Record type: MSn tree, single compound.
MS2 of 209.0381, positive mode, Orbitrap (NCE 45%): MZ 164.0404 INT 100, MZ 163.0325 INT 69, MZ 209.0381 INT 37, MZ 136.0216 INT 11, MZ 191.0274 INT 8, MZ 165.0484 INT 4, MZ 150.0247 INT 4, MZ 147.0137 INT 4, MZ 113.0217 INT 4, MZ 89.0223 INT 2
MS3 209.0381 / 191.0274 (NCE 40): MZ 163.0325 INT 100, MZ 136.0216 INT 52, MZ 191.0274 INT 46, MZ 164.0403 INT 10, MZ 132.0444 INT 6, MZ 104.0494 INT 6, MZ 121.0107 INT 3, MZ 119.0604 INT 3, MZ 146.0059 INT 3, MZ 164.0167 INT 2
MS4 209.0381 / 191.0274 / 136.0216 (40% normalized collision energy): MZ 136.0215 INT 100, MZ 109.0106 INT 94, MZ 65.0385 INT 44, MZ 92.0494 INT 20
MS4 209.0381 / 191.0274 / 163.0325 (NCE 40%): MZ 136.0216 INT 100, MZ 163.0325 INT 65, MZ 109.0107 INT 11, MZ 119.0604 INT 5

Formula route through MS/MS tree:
C9H9N2O2S+, minus H2O gives C9H7N2OS+, minus C2HNO gives C7H6NS+
C9H9N2O2S+, minus H2O gives C9H7N2OS+, minus CO gives C8H7N2S+
{"adduct": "[M+H]+", "formula": "C9H8N2O2S", "smiles": "Nc1nc2ccc(CC(=O)O)cc2s1"}
